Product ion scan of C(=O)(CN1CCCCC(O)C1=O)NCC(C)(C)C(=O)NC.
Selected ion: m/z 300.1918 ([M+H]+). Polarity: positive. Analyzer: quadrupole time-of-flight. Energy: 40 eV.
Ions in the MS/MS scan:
M/Z, rel_int, label
70.065, 0.05, C4H8N+
85.066, 0.16, C5H9O+
96.081, 0.03, C6H10N+
114.091, 1.00, C6H12NO+
142.086, 0.47, C7H12NO2+
170.083, 0.10, C8H12NO3+
